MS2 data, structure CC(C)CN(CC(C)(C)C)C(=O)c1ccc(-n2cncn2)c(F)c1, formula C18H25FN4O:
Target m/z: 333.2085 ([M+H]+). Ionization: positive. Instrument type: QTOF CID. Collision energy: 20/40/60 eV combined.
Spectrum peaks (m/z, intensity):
	333.209 : 100 C18H26FN4O+
	163.055 : 57
	263.131 : 13 C13H16FN4O+
	190.042 : 8 C9H5FN3O+
	207.068 : 8 C9H8FN4O+
	277.146 : 6 C14H18FN4O+
	219.068 : 5 C10H8FN4O+
	136.044 : 3
Ion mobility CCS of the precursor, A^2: 193.5
